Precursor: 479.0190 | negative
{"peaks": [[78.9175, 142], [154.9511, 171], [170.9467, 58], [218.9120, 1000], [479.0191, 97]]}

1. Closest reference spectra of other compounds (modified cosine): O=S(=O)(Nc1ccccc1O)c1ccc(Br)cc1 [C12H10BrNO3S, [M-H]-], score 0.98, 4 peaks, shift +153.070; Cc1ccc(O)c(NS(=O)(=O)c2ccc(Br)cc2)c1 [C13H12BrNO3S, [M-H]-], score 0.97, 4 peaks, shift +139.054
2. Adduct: [M-H]-
3. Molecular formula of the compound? C19H18BrFN4O3S
4. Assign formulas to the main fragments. 218.9120 C6H4BrO2S-; 78.9175 Br-
5. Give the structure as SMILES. O=C(CCCS(=O)(=O)c1ccc(Br)cc1)Nc1ncn(Cc2cccc(F)c2)n1
6. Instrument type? Bruker timsTOF Pro 2
7. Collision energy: stepped 20/40/60 eV
8. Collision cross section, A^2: 203.7
